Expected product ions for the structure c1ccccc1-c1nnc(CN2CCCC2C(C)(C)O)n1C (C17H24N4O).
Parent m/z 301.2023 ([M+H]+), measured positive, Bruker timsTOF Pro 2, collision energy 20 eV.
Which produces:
<peaks>
301.203,31 C17H25N4O+
283.193,21 C17H23N4+
160.088,12 C9H10N3+
142.123,100 C8H16NO+
124.113,5 C8H14N+
</peaks>
Ion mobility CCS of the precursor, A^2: 174.3
